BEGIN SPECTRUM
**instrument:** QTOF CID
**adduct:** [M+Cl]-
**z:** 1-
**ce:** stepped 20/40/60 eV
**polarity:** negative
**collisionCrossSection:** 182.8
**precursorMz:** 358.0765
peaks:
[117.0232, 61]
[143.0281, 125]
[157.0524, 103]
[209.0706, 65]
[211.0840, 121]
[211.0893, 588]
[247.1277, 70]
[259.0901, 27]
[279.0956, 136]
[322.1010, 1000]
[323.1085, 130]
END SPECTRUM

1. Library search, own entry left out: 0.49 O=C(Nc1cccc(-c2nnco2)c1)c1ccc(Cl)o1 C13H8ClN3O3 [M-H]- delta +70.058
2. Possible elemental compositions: C11H19F5NO2P (-0.8 ppm), C10H18FN5O4S (+2.3 ppm), C15H15F2N3O3 (-3.2 ppm), C10H13N9O4 (-6.0 ppm), C12H16F3N3O4 (-6.8 ppm); 54 CHNOPSFCl formulas within 10 ppm
3. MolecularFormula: C15H15F2N3O3
4. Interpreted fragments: 323.1085 C15H15F2N3O3-, 322.1010 C15H14F2N3O3-, 279.0956 C14H13F2N2O2-
5. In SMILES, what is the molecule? NC(=O)c1nc2cc(NC(=O)C3(C(F)F)CCCC3)ccc2o1
